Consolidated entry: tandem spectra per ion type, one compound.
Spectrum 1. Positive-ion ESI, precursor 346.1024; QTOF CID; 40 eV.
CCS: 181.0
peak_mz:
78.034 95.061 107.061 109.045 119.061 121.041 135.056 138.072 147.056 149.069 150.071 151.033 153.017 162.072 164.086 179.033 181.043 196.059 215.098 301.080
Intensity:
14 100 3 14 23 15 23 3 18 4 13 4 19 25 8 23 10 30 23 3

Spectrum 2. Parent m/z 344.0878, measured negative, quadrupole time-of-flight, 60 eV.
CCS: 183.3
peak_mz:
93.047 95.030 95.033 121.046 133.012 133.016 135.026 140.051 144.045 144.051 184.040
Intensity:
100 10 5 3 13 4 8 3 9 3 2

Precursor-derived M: 345.0951 from 346.1024 as [M+H]+; 345.0951 from 344.0878 as [M-H]-.
formula: C17H16FN3O2S
fragments: from the [M+H]+ precursor, 196.059 C10H11FNS+, 162.072 C10H9FN+, 135.056 C7H7N2O+, 119.061 C7H7N2+, 95.061 C5H7N2+
smiles: O=C(Nc1ccccn1)C1CSC(Cc2ccccc2F)C(=O)N1
